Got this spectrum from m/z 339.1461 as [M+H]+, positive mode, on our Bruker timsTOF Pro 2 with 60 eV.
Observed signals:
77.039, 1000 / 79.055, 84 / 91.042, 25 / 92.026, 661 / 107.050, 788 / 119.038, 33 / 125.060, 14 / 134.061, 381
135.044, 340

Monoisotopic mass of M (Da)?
338.1379
Anyone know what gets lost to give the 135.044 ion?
C10H12N4O
What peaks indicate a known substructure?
135.044 = methylenedioxybenzyl or methoxybenzoyl, 77.039 = phenyl
Empirical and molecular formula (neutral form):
C18H18N4O3
What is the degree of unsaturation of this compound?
12
Does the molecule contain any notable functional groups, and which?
amide, methoxy, benzene ring
What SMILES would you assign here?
COc1ccc(-c2nc(CNC(=O)c3cccc(OC)c3)n[nH]2)cc1
